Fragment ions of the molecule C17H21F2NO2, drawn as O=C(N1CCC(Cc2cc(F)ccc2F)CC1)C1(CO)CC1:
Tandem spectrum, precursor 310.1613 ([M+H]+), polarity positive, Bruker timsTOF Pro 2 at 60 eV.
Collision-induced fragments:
strong (>30%): 127.0357
medium (5-30%): 101.0201 107.0297 110.0606 133.0454 153.0514 164.1077
weak (<5%): 136.1125
Collision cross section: 175.7
